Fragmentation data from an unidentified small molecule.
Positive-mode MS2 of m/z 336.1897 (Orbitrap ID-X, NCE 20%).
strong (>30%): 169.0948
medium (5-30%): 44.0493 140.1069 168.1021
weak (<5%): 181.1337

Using [M+H]+, the arithmetic 336.1897 - 1.0073 gives 335.1824 Da for M.
Of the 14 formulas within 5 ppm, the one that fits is C15H24F3N3O2 (+1.1 ppm, RDBE 4).
Diagnostic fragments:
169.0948 C6H12F3N2+, loss of C9H13NO2
168.1021 C9H14NO2+, loss of C6H11F3N2
140.1069 C8H14NO+, loss of C7H11F3N2O
44.0493 C2H6N+, loss of C13H19F3N2O2
The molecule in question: N-{1-oxo-1-[4-(2,2,2-trifluoroethyl)piperazin-1-yl]propan-2-yl}cyclopentanecarboxamide (C15H24F3N3O2), SMILES CC(NC(=O)C1CCCC1)C(=O)N1CCN(CC(F)(F)F)CC1.
